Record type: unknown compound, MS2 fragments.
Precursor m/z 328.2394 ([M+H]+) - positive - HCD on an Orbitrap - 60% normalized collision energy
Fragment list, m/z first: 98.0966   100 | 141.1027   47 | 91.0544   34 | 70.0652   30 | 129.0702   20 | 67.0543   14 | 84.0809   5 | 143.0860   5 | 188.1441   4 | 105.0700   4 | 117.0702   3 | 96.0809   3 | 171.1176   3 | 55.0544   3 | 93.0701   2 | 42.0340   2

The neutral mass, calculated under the [M+H]+ assumption, is 328.2394 - 1.0073 = 327.2321 Da.
8 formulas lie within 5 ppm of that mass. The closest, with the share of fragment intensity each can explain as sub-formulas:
C17H30FN3O2 -0.3 ppm, 87%
C18H34NO2P -1.8 ppm, 71%
C20H29N3O +3.2 ppm, 100%
Fragment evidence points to C20H29N3O; deviation +3.2 ppm, 8 rings plus double bonds.
Proposed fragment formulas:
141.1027 C7H13N2O+, loss of C13H17N
129.0702 C10H9+, loss of C10H21N3O
98.0966 C6H12N+, loss of C14H18N2O
91.0544 C7H7+, loss of C13H23N3O; benzyl/tropylium
70.0652 C4H8N+, loss of C16H22N2O; pyrrolinium (proline/pyrrolidine immonium)
Substructure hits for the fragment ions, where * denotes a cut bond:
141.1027 *C(=O)NC1CCCN(C)C1
98.0966 *C1CCCN(C)C1
91.0544 *C(*)c1ccccc1
Hence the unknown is CN1CCCC(NC(=O)N2C3CCC2CC(c2ccccc2)C3)C1, corresponding to C20H29N3O.
